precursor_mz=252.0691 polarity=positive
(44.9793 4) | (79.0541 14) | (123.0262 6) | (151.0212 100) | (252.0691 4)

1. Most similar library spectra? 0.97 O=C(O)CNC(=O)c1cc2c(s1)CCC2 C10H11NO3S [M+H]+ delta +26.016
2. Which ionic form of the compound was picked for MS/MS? [M+H]+
3. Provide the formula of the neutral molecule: C12H13NO3S
4. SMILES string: O=C(NC1(C(=O)O)CC1)c1cc2c(s1)CCC2
5. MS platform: Orbitrap ID-X
6. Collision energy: merged NCE 15/20/60
